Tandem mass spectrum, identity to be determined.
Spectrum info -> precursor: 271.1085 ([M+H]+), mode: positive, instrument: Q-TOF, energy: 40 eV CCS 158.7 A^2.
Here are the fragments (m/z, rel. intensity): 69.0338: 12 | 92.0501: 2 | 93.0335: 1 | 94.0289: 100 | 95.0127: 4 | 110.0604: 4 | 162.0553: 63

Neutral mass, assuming [M+H]+: 271.1085 - 1.0073 = 270.1012 Da.
10 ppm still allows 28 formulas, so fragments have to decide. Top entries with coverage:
C8H14N8OS +0.4 ppm, 100%
C12H15FN2O4 -1.3 ppm, 100%
C15H14N2O3 +2.9 ppm, 100%
Coverage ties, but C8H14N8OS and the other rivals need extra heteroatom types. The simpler C15H14N2O3 is right (+2.9 ppm; RDBE 10).
Assign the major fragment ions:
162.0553 C9H8NO2+, loss of C6H7NO
110.0604 C6H8NO+, loss of C9H7NO2
94.0289 C5H4NO+, loss of C10H11NO2
69.0338 C4H5O+, loss of C11H10N2O2
The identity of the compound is c1ccc(-c2nc(Cn3cccc(C)c3=O)c(C)o2)o1, formula C15H14N2O3.
